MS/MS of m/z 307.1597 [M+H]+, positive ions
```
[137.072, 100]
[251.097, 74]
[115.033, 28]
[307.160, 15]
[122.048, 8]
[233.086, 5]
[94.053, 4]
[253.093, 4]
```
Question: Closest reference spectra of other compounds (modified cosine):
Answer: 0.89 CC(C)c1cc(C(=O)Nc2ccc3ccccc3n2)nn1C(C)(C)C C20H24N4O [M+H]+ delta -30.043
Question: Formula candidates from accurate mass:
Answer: C10H17F3N8 (-1.3 ppm), C15H22N4OS (+3.2 ppm), C17H20F2N2O (-6.4 ppm), C10H22F4N4S (+7.5 ppm), C19H24ClF (-8.6 ppm); 26 CHNOPSFCl formulas within 10 ppm
Question: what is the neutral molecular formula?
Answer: C15H22N4OS
Question: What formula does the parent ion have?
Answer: C15H23N4OS+
Question: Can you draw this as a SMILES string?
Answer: Cc1csc(NC(=O)c2cc(C(C)C)n(C(C)(C)C)n2)n1
Question: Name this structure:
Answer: 1-tert-butyl-N-(4-methyl-1,3-thiazol-2-yl)-5-(propan-2-yl)-1H-pyrazole-3-carboxamide
Question: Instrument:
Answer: Bruker timsTOF Pro 2
Question: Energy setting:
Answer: 20/40/60 eV combined
Question: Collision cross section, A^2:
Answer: 178.2
